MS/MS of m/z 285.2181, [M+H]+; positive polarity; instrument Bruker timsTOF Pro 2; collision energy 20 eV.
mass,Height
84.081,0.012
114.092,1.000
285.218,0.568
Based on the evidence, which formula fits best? C15H28N2O3. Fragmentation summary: 114.092 C6H12NO+. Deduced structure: CCN1CCOCC1C(=O)NCC1CC(C)OC(C)C1.
